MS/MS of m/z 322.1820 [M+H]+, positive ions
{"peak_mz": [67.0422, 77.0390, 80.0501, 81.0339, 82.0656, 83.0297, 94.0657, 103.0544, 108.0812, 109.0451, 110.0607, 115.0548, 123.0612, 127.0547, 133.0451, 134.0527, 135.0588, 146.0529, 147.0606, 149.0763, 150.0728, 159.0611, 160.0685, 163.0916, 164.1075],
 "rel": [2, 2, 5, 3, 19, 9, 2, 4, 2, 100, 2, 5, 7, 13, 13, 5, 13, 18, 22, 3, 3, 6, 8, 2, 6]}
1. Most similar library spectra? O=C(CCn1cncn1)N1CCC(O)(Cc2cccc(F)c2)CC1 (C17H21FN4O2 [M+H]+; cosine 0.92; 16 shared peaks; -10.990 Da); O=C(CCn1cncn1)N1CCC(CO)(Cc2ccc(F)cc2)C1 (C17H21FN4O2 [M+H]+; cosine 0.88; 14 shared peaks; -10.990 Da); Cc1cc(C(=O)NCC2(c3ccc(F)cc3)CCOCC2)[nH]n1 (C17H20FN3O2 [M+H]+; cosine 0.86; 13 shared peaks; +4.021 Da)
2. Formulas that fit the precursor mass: C11H24FN7OS (0.0 ppm), C18H24FNO3 (+2.2 ppm), C14H23N7S (+3.6 ppm), C13H27N3O4S (+7.8 ppm); 22 CHNOPSFCl formulas within 10 ppm
3. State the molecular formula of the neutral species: C18H24FNO3
4. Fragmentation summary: 147.0606 C10H8F+, 109.0451 C7H6F+, 82.0656 C5H8N+
5. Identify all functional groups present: amide, alcohol, methoxy, benzene ring, piperidine, aryl fluoride
6. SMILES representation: COC(C(=O)N1CCC(O)(Cc2cccc(F)c2)CC1)C1CC1
7. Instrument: Bruker timsTOF Pro 2
8. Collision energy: 60 eV
9. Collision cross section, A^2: 177.1
